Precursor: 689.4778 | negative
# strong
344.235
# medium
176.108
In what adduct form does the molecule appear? [2M-H]-. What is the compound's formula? C20H31N3O2. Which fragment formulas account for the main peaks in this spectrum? 344.235 C20H30N3O2-, 176.108 C11H14NO-. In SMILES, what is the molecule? CC1CCCCN1CCNC(=O)N(Cc1cccc(O)c1)CC1CC1. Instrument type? Bruker timsTOF Pro 2. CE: 20/40/60 eV combined. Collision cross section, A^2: 265.9.
